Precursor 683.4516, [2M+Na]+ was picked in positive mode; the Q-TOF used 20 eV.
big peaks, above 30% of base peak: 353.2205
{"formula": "C20H30N2O2", "fragments": "353.2205 C20H30N2NaO2+"}
